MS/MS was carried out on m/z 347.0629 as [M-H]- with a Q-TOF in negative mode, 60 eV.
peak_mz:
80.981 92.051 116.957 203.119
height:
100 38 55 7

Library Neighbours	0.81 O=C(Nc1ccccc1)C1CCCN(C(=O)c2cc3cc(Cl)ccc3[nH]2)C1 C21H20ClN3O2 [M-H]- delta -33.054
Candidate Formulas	C17H17ClN2O2S (+0.7 ppm), C12H20ClF2O5P (-0.9 ppm), C18H18ClO3P (+5.7 ppm), C17H11F3N2O3 (-5.7 ppm), C11H17Cl2F3N4O (-8.5 ppm); 116 CHNOPSFCl formulas within 10 ppm
Formula	C17H17ClN2O2S
Rdbe	10
Smiles	O=C(Nc1ccccc1)C1CCN(C(=O)c2ccc(Cl)s2)CC1
